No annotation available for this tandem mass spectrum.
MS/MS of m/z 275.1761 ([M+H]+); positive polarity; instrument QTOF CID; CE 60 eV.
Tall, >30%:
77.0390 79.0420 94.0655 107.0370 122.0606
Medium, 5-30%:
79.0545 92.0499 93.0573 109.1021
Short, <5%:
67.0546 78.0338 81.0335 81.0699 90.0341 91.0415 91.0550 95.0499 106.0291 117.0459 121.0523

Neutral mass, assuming [M+H]+: 275.1761 - 1.0073 = 274.1688 Da.
For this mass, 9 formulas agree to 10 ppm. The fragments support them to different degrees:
C9H22N8S 0.0 ppm, 84%
C16H22N2O2 +2.5 ppm, 100%
C9H19FN8O +8.2 ppm, 98%
Rather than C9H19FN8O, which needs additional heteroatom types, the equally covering C16H22N2O2 is selected (+2.5 ppm, RDBE 7).
Consistent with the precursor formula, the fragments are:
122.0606 C7H8NO+, loss of C9H15NO
109.1021 C8H13+, loss of C8H10N2O2
107.0370 C6H5NO+, loss of C10H18NO
94.0655 C6H8N+, loss of C10H15NO2
93.0573 C6H7N+, loss of C10H16NO2
92.0499 C6H6N+, loss of C10H17NO2
79.0545 C6H7+, loss of C10H16N2O2
79.0420 C5H5N+, loss of C11H18NO2
77.0390 C6H5+, loss of C10H18N2O2
Parts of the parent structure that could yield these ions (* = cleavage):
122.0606 *Cc1cccc(OC)n1
109.1021 *CC1CC2CCC1C2
107.0370 *c1cccc(OC)n1
94.0655 *Cc1cccc(*)n1
Record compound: N-({bicyclo[2.2.1]heptan-2-yl}methyl)-2-(6-methoxypyridin-2-yl)acetamide [C16H22N2O2] COc1cccc(CC(=O)NCC2CC3CCC2C3)n1
